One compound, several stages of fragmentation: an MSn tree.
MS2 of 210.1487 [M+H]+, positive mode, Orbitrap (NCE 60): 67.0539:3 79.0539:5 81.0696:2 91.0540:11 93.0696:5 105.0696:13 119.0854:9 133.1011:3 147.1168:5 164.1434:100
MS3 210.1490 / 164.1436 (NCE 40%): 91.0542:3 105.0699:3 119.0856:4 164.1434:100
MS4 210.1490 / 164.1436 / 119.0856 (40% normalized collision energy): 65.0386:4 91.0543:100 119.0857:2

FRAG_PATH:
C12H20NO2+, minus CH2O2 gives C11H18N+, minus C2H7N gives C9H11+
1. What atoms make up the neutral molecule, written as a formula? C12H19NO2
2. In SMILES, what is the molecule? NC(C(=O)O)C12CC3CC(CC(C3)C1)C2
